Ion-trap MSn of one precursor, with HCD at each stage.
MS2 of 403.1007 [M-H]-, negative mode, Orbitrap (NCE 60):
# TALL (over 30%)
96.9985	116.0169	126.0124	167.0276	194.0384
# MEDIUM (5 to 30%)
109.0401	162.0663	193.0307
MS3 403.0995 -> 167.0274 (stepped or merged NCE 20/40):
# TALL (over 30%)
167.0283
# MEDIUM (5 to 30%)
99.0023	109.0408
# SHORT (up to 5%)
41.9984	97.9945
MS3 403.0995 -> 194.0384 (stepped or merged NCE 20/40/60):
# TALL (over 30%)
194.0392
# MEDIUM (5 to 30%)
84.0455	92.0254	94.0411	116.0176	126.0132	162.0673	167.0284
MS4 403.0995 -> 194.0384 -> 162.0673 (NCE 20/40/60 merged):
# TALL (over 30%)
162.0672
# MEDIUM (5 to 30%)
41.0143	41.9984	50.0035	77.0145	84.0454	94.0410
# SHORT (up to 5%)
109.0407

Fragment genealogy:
C19H20ClN4O2S- -(C10H12N4OS)-> C9H8ClO-
C19H20ClN4O2S- -(C9H11N3OS)-> C10H9ClNO-
1. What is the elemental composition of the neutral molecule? C19H21ClN4O2S
2. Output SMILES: O=C(CCCSc1ccc(NC(=O)C2CC2)nn1)NCc1ccccc1Cl
